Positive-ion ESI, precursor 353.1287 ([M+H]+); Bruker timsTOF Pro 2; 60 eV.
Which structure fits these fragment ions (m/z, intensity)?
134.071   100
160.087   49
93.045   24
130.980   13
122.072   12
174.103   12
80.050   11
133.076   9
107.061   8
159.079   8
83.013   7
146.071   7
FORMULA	C15H20N4O4S
SMILES	COC1CC(CNS(=O)(=O)c2ccco2)N(c2cc(C)ncn2)C1
